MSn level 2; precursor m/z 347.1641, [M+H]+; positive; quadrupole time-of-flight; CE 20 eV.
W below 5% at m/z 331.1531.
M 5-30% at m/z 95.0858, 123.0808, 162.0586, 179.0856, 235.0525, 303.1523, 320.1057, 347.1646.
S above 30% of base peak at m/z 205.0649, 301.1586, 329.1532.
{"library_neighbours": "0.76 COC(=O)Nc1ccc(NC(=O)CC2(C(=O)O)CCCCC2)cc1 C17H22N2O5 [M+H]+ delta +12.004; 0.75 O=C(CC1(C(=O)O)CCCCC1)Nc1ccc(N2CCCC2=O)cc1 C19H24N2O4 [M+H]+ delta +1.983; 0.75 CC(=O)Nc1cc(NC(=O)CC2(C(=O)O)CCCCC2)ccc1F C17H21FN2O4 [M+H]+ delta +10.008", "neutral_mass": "346.1562", "formula": "C15H26N2O5S", "precursor_ion": "C15H27N2O5S+", "fragments": "329.1532 C15H25N2O4S+, 301.1586 C14H25N2O3S+, 162.0586 C6H12NO2S+, 123.0808 C8H11O+, 95.0858 C7H11+", "smiles": "CS(=O)(=O)N1CCC(NC(=O)C2(C(=O)O)CCCCCC2)CC1"}
